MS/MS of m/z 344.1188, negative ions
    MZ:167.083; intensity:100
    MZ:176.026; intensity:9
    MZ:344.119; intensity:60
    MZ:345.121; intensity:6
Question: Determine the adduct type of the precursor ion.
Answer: [M-H]-
Question: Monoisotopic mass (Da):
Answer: 345.1259
Question: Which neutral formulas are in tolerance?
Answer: C16H19N5O2S (+0.4 ppm), C10H25Cl2N7S (-2.4 ppm), C14H18F3N5S (+7.5 ppm); 63 CHNOPSFCl formulas within 10 ppm
Question: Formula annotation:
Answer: C16H19N5O2S
Question: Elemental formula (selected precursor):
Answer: C16H18N5O2S-
Question: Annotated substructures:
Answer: amide; thiazole; pyrimidine
Question: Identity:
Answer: N-(1-carbamoylcyclohexyl)-4-methyl-2-(pyrimidin-2-yl)-1,3-thiazole-5-carboxamide
Question: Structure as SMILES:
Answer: Cc1nc(-c2ncccn2)sc1C(=O)NC1(C(N)=O)CCCCC1
Question: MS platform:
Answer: Bruker timsTOF Pro 2
Question: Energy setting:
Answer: 20 eV
Question: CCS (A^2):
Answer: 194.4
